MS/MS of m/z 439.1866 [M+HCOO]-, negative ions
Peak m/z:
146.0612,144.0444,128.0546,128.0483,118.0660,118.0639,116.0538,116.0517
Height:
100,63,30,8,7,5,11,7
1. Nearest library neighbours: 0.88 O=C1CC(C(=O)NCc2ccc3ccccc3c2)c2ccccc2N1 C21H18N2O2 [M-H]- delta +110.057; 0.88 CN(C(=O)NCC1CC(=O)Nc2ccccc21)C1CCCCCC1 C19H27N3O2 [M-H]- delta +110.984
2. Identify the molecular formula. C23H26N2O4
3. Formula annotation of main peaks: 146.0612 C9H8NO-, 144.0444 C9H6NO-, 118.0660 C8H8N-, 116.0517 C8H6N-
4. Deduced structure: O=C1CC(C(=O)NCc2ccc(COC3CCOCC3)cc2)c2ccccc2N1
5. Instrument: Bruker timsTOF Pro 2
6. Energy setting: 60 eV
7. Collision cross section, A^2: 203.4
